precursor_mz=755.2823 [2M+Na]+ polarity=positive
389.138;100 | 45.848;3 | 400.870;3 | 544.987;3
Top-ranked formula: C15H22N6O3S
Instrument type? Bruker timsTOF Pro 2
CE: 40 eV
Collision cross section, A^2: 260.9
